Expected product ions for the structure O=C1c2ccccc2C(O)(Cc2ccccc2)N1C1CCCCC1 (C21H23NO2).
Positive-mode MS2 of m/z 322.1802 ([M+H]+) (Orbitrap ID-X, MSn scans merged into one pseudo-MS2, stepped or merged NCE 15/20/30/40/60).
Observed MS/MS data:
```text
55.0542 [9]
83.0854 [7]
100.1119 [24]
105.0334 [6]
150.0463 [5]
152.0619 [12]
165.0698 [23]
169.0648 [14]
176.0621 [47]
177.0698 [47]
178.0777 [8]
194.0725 [13]
195.0803 [98]
205.0648 [24]
223.0755 [100]
322.1799 [24]
```
